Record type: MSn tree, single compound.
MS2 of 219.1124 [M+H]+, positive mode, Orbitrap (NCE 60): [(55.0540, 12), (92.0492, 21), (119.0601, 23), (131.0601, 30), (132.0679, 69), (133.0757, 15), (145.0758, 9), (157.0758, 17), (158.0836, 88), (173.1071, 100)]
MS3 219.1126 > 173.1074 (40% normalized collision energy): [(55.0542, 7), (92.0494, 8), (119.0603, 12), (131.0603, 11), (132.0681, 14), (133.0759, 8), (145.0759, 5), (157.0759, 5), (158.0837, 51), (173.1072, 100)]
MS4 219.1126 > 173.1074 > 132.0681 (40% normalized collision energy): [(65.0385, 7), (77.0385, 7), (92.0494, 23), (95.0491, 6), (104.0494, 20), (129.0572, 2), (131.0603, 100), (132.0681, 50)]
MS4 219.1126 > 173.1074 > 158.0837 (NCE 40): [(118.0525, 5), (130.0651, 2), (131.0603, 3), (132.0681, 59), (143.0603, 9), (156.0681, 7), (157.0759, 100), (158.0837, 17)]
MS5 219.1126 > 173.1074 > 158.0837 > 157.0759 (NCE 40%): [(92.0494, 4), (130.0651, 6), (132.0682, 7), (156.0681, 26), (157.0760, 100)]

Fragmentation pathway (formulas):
C12H15N2O2+ -(CH2O2)-> C11H13N2+ -(C3H5)-> C8H8N2+
C12H15N2O2+ -(CH2O2)-> C11H13N2+ -(CH3)-> C10H10N2+ -(H)-> C10H9N2+
What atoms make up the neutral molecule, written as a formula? C12H14N2O2. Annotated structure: CC(C)(Cc1nc2ccccc2[nH]1)C(=O)O.
